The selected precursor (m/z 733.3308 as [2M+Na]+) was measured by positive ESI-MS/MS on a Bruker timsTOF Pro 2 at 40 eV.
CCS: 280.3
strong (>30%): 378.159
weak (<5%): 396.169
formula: C20H22FN3O2
